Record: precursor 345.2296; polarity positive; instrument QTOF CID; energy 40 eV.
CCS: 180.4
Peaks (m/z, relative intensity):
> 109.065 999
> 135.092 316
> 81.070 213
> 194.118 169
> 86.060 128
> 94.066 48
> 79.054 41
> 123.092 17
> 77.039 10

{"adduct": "[M+H]+", "neutral_mass": "344.2212", "precursor_ion": "C19H29N4O2+", "fragments": "194.118 C11H16NO2+; 135.092 C8H11N2+; 109.065 C7H9O+; 86.060 C4H8NO+; 81.070 C6H9+", "formula": "C19H28N4O2", "rdbe": "8", "groups": "amide, lactam, pyrazole", "smiles": "Cn1nc(C2CC2)cc1CNC(=O)C1CCCCC1N1CCCC1=O"}
